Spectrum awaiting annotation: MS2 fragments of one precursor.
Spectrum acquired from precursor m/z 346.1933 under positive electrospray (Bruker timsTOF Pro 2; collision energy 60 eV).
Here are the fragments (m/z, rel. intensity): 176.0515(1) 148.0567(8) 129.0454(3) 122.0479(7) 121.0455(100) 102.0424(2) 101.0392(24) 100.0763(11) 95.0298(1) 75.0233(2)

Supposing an [M+H]+ ion, M works out to 346.1933 - 1.0073 = 345.1860 Da.
Candidates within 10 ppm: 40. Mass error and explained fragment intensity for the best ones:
C12H24FN9S +0.2 ppm, 97%
C19H24FN3O2 +2.2 ppm, 100%
C19H27N3OS -4.2 ppm, 98%
C12H21F2N9O +6.7 ppm, 98%
C14H22F3N7 -8.3 ppm, 97%
Fragment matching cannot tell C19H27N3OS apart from C19H24FN3O2; the correct formula is C19H24FN3O2 (+2.2 ppm, RDBE 9).
The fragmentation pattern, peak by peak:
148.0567 C9H7FN+, loss of C10H18N2O2
100.0763 C5H10NO+, loss of C14H15FN2O; methylene-morpholinium
Annotated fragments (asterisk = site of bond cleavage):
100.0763 *CN1CCOCC1
Conclusion: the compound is Fc1ccc(-c2nc(CN3CCC(CN4CCOCC4)C3)co2)cc1, formula C19H24FN3O2.
